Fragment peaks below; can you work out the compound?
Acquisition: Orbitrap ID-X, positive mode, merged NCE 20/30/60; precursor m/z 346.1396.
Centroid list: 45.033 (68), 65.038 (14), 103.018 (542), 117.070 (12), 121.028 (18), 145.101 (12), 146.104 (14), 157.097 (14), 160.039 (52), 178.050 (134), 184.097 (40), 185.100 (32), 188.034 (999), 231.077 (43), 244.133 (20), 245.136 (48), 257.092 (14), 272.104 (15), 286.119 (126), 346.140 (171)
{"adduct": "[M+H]+", "neutral_mass": "345.1325", "fragments": "286.119 C15H16N3O3+, 231.077 C12H11N2O3+, 188.034 C10H6NO3+, 160.039 C9H6NO2+, 103.018 C7H3O+, 45.033 C2H5O+", "formula": "C17H19N3O5", "rdbe": "10", "smiles": "c1(C(=O)N2CCN(C(=O)COC)CC2)ccc2c(c1)C(=O)N(C)C2=O"}
